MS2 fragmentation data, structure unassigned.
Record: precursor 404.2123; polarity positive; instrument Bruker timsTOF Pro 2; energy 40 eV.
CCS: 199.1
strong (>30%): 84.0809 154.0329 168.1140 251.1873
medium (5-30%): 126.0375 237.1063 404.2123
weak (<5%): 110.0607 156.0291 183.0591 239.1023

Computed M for [M+H]+: 404.2123 - 1.0073 = 403.2050
Of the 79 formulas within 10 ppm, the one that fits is C20H29N5O2S (+2.1 ppm, RDBE 9).
Interpreting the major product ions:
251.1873 C13H23N4O+, loss of C7H7NOS
168.1140 C8H14N3O+, loss of C12H16N2OS
154.0329 C7H8NOS+, loss of C13H22N4O
126.0375 C6H8NS+, loss of C14H22N4O2
84.0809 C5H10N+, loss of C15H20N4O2S; tetrahydropyridinium (piperidine type)
The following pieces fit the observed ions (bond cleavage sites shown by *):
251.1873 *N1CCCC(n2ncc(N(C)C(C)C)cc2=O)C1
168.1140 *n1ncc(N(C)C(C)C)cc1=O
154.0329 *C(=O)Cc1csc(CC)n1
126.0375 *Cc1csc(CC)n1
Answer: C20H29N5O2S, n1(C2CCCN(C(=O)Cc3csc(CC)n3)C2)ncc(N(C)C(C)C)cc1=O
